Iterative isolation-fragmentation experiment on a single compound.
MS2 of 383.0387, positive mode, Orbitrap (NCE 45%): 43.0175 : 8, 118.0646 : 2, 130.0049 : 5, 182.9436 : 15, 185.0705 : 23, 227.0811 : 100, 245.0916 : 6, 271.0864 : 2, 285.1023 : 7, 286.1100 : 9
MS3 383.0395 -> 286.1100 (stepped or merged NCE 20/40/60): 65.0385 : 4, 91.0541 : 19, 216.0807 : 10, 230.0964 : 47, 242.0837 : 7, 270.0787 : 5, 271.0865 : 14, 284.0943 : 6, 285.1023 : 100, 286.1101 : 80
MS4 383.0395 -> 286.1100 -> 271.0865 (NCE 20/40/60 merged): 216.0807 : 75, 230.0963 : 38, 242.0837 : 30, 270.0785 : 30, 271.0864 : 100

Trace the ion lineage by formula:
C19H16BrN2O2+ -(BrH2O)-> C19H14N2O+ -(CH3)-> C18H11N2O+
ADDUCT	[M+H]+
FORMULA	C19H15BrN2O2
SMILES	CC(=O)c1nn(-c2cccc(C)c2)cc1C(=O)c1cccc(Br)c1
